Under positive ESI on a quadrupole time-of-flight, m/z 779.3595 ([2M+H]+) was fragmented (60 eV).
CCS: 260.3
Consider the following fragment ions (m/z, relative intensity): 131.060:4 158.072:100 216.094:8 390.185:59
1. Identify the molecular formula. C21H20FN7
2. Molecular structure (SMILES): Fc1ccc(-c2nnc3n2CC(NCc2ccc(-n4cncn4)cc2)CC3)cc1
